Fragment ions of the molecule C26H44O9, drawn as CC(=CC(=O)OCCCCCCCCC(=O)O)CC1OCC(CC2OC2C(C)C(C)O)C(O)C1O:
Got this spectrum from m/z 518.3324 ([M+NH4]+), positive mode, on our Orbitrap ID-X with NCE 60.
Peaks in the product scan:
69.0331 92 C4H5O+
71.0487 58 C4H7O+
79.0538 57 C6H7+
81.0331 53 C5H5O+
81.0695 78 C6H9+
83.0487 100 C5H7O+
93.0695 75 C7H9+
95.0487 74 C6H7O+
97.0644 67 C6H9O+
105.0695 70 C8H9+
109.0644 54 C7H9O+
111.0437 69 C6H7O2+
